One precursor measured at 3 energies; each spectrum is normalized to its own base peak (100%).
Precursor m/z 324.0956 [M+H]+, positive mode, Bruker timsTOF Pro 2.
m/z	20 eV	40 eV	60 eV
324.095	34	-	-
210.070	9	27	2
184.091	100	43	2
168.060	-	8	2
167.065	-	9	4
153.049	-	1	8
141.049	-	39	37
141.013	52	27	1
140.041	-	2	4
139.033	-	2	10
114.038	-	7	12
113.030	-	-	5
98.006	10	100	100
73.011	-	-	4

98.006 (C4H4NS+) becomes the base peak at high energy, while 184.091 (C8H14N3S+) holds that role at low energy.
Formula: C13H17N5OS2
Smiles: Cc1csc(N2CCN(C(=O)NCc3nccs3)CC2)n1
